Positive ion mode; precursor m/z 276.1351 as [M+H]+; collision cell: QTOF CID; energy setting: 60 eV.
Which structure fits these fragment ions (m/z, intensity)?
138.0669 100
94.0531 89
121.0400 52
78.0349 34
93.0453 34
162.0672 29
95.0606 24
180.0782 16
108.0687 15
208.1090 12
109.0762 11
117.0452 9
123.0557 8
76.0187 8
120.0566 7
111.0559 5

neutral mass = 275.1270
precursor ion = C14H18N3O3+
fragments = 138.0669 C6H8N3O+; 121.0400 C6H5N2O+; 94.0531 C5H6N2+; 93.0453 C5H5N2+; 78.0349 C5H4N+
formula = C14H17N3O3
rdbe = 8
groups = amide; pyridine
smiles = N(C(=O)C1CC1)c1cc(C(=O)NC2CCOC2)ccn1
name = 2-cyclopropaneamido-N-(oxolan-3-yl)pyridine-4-carboxamide
